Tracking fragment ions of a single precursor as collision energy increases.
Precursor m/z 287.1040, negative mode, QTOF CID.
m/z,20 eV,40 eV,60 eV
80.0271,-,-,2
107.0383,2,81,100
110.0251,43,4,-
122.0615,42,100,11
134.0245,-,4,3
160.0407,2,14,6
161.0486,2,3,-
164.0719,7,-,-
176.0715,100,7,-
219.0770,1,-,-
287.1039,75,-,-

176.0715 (C10H10NO2-) dominates at low energy and 107.0383 (C6H5NO-) at high energy.
Adduct	[M-H]-
Fragments	176.0715 C10H10NO2-; 160.0407 C9H6NO2-; 122.0615 C7H8NO-; 110.0251 C5H4NO2-; 107.0383 C6H5NO-
Formula	C15H16N2O4
Smiles	COc1cccc(NC(=O)CCNC(=O)c2ccoc2)c1
